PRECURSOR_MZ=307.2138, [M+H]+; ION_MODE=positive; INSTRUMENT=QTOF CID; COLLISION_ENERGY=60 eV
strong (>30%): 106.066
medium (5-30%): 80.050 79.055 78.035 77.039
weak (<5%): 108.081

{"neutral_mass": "306.2056", "precursor_ion": "C16H27N4O2+", "fragments": "106.066 C7H8N+; 78.035 C5H4N+; 77.039 C6H5+", "formula": "C16H26N4O2", "rdbe": "6", "groups": "amide; urea; pyridine", "smiles": "CC(C)NC(=O)CC(C)NC(=O)N(C)C(C)c1cccnc1", "name": "3-({methyl[1-(pyridin-3-yl)ethyl]carbamoyl}amino)-N-(propan-2-yl)butanamide"}
